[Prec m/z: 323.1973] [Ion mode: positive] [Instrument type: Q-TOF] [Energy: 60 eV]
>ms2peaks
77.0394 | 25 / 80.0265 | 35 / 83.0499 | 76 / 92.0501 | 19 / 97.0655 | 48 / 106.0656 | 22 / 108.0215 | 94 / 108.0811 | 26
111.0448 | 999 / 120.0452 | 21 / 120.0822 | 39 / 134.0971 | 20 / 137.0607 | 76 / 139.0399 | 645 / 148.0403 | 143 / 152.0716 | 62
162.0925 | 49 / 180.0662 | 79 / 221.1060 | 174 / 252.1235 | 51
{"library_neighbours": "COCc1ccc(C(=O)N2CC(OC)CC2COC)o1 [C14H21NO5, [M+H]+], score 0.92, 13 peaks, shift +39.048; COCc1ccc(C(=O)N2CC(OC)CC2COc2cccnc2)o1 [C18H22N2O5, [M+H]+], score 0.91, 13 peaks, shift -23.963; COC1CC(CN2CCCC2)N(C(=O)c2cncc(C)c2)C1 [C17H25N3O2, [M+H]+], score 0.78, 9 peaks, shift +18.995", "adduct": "[M+H]+", "candidate_formulas": "C14H27FN2O5 (-1.2 ppm), C17H26N2O4 (+2.4 ppm), C15H31O5P (-2.8 ppm), C17H26F4O (-6.1 ppm), C16H29F2O2P (+8.4 ppm); 23 CHNOPSFCl formulas within 10 ppm", "formula": "C17H26N2O4", "smiles": "N1(CC2CC(OC)CN2C(=O)c2ccc(COC)o2)CCCC1"}
